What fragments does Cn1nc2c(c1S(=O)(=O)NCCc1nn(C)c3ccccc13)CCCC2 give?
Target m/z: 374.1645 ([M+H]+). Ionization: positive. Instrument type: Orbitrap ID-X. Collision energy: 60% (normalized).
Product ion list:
93.044 10
94.065 8
95.060 8
119.060 8
131.060 7
137.107 43
145.076 100
159.092 38
